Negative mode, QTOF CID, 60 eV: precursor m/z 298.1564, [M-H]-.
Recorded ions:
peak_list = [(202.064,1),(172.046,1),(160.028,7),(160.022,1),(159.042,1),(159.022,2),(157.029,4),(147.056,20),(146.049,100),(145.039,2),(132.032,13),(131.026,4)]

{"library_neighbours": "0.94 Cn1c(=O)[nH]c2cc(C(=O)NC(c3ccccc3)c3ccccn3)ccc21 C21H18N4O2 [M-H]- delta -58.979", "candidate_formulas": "C17H21N3O2 (+1.0 ppm), C11H27Cl2N5 (-2.3 ppm), C10H26N3O5P (+8.9 ppm), C13H27ClFNO3 (-8.9 ppm); 23 CHNOPSFCl formulas within 10 ppm", "formula": "C17H21N3O2", "fragments": "160.028 C8H4N2O2-, 147.056 C8H7N2O-, 146.049 C8H6N2O-, 132.032 C7H4N2O-, 131.026 C7H3N2O-", "smiles": "Cn1c(=O)[nH]c2ccc(C(=O)N3CCC3C3CCCC3)cc21"}
